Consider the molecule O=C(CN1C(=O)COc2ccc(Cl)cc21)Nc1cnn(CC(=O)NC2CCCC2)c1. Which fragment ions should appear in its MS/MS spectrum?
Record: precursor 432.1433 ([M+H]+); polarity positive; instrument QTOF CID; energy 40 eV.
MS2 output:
# strong (over 30%)
168.0215 [C8H7ClNO+],196.0163 [C9H7ClNO2+]
# medium (5 to 30%)
141.0108 [C7H6ClO+],209.1402 [C10H17N4O+]
# weak (up to 5%)
96.0562 [C4H6N3+],141.0777 [C5H9N4O+],224.0113 [C10H7ClNO3+],319.0601 [C14H12ClN4O3+]
